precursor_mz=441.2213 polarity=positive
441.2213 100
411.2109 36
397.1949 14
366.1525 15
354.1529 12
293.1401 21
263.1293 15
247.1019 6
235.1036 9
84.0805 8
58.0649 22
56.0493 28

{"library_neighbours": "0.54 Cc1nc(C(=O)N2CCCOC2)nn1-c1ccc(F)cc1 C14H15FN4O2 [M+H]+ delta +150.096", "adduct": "[M+H]+", "candidate_formulas": "C20H35F3N2OS2 (-0.6 ppm), C23H26F2N6O (+0.9 ppm), C20H27F3N6O2 (-1.7 ppm), C17H28N8O6 (+1.9 ppm), C22H36ClF3OS (+2.9 ppm); 70 CHNOPSFCl formulas within 5 ppm", "formula": "C23H26F2N6O", "fragments": "411.2109 C22H25F2N6+, 397.1949 C21H23F2N6+, 366.1525 C20H18F2N5+, 354.1529 C19H18F2N5+, 263.1293 C16H15N4+, 235.1036 C13H13F2N2+, 58.0649 C3H8N+, 56.0493 C3H6N+", "rdbe": "13", "smiles": "N#Cc1ccnc(Nc2cc(C3CCN(C4COC4)CC3)cc(N3CCC(F)(F)C3)n2)c1", "instrument": "Orbitrap ID-X, MSn scans merged into one pseudo-MS2", "collision_energy": "stepped or merged NCE 20/40/45/60"}
